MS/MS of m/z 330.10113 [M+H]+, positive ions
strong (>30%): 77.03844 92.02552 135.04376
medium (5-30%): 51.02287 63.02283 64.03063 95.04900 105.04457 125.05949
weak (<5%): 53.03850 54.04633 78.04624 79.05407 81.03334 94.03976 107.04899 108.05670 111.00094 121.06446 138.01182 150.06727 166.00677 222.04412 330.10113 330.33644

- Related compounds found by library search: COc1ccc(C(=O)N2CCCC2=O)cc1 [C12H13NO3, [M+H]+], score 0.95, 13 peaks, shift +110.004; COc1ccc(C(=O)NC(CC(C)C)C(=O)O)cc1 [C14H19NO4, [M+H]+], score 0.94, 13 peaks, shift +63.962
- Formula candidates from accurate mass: C14H19NO6S (+1.7 ppm), C15H15N5O2S (-2.4 ppm), C9H17ClF5N3O2 (+2.8 ppm); 30 CHNOPSFCl formulas within 5 ppm
- Which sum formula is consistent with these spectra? C15H15N5O2S
- Motif-indicating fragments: 135.04376 = methylenedioxybenzyl or methoxybenzoyl; 77.03844 = phenyl
- Which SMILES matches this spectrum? CCn1nnc2c(SCC(=O)c3ccc(OC)cc3)ncnc21
- Instrument: Orbitrap ID-X, MSn scans merged into one pseudo-MS2
- Energy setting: merged NCE 20/30/40/60
